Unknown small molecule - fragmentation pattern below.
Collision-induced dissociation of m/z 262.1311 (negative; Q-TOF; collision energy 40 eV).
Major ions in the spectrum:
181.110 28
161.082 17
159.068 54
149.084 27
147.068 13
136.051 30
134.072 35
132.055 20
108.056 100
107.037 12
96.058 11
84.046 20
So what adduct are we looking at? [M-H]-. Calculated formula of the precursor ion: C12H16N5O2-. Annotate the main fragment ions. 181.110 C8H13N4O-, 159.068 C8H7N4-, 136.051 C6H6N3O-, 134.072 C7H8N3-, 108.056 C5H6N3-. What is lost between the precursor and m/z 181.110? C4H3NO. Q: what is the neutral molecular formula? C12H17N5O2. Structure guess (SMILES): COC1CC(c2nc(C)n[nH]2)N(Cc2ccno2)C1.
